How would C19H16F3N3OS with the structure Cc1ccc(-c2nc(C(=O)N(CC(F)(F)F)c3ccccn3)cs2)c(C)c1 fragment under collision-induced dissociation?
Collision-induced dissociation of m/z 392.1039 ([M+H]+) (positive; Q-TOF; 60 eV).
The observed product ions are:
- Moderate (5-30%): 116.051, 117.071, 127.055, 128.063, 130.067, 148.035, 154.066, 155.074, 156.082, 187.046 [C8H6F3N2+]
- Intense (>30%): 131.074, 144.082, 161.043, 173.031 [C7H4F3N2+], 188.054, 216.049 [C12H10NOS+]
